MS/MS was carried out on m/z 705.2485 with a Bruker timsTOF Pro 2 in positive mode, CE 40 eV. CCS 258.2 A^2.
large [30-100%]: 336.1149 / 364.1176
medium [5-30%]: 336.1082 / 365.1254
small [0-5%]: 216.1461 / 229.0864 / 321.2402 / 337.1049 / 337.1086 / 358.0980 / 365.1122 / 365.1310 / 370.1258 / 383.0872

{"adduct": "[2M+Na]+", "neutral_mass": "341.1288", "formula": "C17H16FN5O2", "fragments": "364.1176 C17H16FN5NaO2+", "name": "N-[2-fluoro-5-(1H-1,2,3,4-tetrazol-1-yl)phenyl]-2-(propan-2-yloxy)benzamide", "smiles": "CC(C)Oc1ccccc1C(=O)Nc1cc(-n2cnnn2)ccc1F"}
